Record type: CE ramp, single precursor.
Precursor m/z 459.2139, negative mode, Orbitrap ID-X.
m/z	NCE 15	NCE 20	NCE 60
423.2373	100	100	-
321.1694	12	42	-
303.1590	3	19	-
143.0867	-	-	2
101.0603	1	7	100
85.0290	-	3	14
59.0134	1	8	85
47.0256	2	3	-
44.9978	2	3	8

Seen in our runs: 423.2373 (C23H35O7-) tops the low-energy scan, 101.0603 (C5H9O2-) tops the high-energy scan.
1. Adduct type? [M+Cl]-
2. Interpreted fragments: 423.2373 C23H35O7-, 321.1694 C18H25O5-, 303.1590 C18H23O4-, 101.0603 C5H9O2-, 85.0290 C4H5O2-, 59.0134 C2H3O2-
3. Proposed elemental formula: C23H36O7
4. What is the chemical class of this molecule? Hydroxy acids and derivatives / Medium-chain hydroxy acids and derivatives
5. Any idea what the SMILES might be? CCC(C)C(=O)OC1CC(O)C=C2C=CC(C)C(CCC(O)CC(O)CC(=O)O)C21
6. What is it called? pravastatin
7. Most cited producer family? Trichocomaceae
